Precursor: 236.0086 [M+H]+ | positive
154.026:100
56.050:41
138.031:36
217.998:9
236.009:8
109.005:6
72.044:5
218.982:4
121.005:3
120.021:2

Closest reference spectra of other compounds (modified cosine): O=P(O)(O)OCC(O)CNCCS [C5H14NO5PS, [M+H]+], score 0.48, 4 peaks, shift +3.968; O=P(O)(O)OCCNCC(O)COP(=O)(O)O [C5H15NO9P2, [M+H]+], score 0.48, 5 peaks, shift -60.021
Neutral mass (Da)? 235.0011
Which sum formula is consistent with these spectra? C3H11NO7P2
Give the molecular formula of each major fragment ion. 218.982 C3H9O7P2+, 217.998 C3H10NO6P2+, 154.026 C3H9NO4P+, 138.031 C3H9NO3P+, 121.005 C3H6O3P+, 109.005 C2H6O3P+, 72.044 C3H6NO+, 56.050 C3H6N+
Molecule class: Organic phosphonic acids and derivatives / Bisphosphonates
Proposed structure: OP(=O)(O)C(O)(CCN)P(=O)(O)O
What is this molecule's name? Pamidronic acid
Instrument: Orbitrap ID-X
Collision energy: NCE 20%
